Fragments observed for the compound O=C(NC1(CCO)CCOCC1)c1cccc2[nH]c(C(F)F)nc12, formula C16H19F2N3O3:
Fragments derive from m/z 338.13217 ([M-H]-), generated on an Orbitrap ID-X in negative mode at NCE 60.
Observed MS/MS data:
190.04146 1.000
147.03574 0.620
210.04770 0.463
41.99807 0.436
145.04013 0.305
192.05731 0.254
117.04527 0.253
127.02959 0.247
188.04590 0.241
244.08836 0.209
167.04189 0.196
298.11902 0.166
